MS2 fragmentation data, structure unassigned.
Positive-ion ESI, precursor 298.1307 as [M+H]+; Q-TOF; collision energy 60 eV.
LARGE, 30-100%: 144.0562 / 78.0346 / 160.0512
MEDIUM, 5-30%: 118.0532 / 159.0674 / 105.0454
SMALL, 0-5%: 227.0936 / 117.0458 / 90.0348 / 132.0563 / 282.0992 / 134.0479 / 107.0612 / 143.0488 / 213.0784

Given [M+H]+, one obtains M = 298.1307 - 1.0073 = 297.1234 Da.
Formula: C15H15N5O2, +2.9 ppm, RDBE 11 (one of 26 candidates at 10 ppm).
The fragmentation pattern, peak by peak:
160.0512 C8H6N3O+, loss of C7H10N2O
159.0674 C8H7N4+, loss of C7H9NO2
118.0532 C7H6N2+, loss of C8H10N3O2
105.0454 C6H5N2+, loss of C9H11N3O2
78.0346 C5H4N+, loss of C10H12N4O2
Explained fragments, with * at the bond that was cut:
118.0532 *c1cnc2ccccn12
Our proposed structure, CC1(c2nc(-c3cnc4ccccn34)no2)CCC(=O)NC1, matches the formula C15H15N5O2.
